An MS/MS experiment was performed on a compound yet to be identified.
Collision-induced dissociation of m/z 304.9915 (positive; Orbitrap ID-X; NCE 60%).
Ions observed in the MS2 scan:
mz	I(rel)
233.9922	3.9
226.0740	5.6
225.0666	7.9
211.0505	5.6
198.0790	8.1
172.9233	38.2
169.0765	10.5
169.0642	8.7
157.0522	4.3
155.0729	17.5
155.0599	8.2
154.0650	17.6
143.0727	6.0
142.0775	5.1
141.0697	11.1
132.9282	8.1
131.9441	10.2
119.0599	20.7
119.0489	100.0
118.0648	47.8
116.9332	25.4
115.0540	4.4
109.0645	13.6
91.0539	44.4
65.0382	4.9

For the [M+H]+ case the neutral comes to 304.9915 - 1.0073 = 303.9842 Da.
The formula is C13H9BrN2O2 (-1.7 ppm, RDBE 10).
Working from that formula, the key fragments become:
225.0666 C13H9N2O2+, loss of hydrogen bromide (BrH)
211.0505 C12H7N2O2+, loss of CH3Br
198.0790 C12H10N2O+, loss of CBrO
169.0765 C11H9N2+, loss of C2HBrO2
119.0599 C7H7N2+, loss of C6H3BrO2
116.9332 C3H2Br+, loss of C10H8N2O2
91.0539 C7H7+, loss of C6H3BrN2O2
Assigned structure Cc1ccc(-c2nnc(-c3ccc(Br)o3)o2)cc1; molecular formula C13H9BrN2O2.
